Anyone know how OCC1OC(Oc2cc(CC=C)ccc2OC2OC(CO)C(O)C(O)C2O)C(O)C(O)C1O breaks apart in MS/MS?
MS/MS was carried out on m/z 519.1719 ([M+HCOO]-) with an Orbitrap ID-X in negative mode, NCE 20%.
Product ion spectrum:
mass_to_charge: [149.0605, 311.1119]
abundance: [254, 999]
label: ["C9H9O2-", null]
